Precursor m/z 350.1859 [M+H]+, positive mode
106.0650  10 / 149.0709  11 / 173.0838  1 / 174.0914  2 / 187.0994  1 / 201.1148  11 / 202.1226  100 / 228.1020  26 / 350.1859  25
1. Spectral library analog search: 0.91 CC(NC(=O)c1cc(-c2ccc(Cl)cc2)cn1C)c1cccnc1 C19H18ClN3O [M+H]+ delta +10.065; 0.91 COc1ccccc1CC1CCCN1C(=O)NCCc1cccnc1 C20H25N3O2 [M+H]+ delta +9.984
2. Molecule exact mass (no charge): 349.1790
3. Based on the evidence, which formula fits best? C21H23N3O2
4. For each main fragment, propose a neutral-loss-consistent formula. 228.1020 C14H14NO2+; 202.1226 C13H16NO+; 201.1148 C13H15NO+; 149.0709 C8H9N2O+; 106.0650 C7H8N+
5. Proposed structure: CCn1cc(-c2ccc(OC)cc2)cc1C(=O)NC(C)c1cccnc1
6. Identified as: 1-ETHYL-4-(4-METHOXYPHENYL)-N-[1-(PYRIDIN-3-YL)ETHYL]-1H-PYRROLE-2-CARBOXAMIDE
7. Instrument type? Orbitrap ID-X
8. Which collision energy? NCE 30
